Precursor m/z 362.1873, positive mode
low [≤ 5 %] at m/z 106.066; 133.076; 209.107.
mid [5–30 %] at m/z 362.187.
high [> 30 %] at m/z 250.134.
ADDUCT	[M+H]+
CANDIDATE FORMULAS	C20H28NO3P (-1.8 ppm), C12H30ClFN5O2P (-2.6 ppm), C22H23N3O2 (+2.8 ppm); 57 CHNOPSFCl formulas within 10 ppm
FORMULA	C22H23N3O2
SMILES	Cc1cccc(-c2cc(NC(=O)C3CCOCC3)n(-c3ccccc3)n2)c1
NAME	N-[3-(3-methylphenyl)-1-phenyl-1H-pyrazol-5-yl]oxane-4-carboxamide
INSTRUMENT	Bruker timsTOF Pro 2
COLLISION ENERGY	40 eV
CCS	196.2
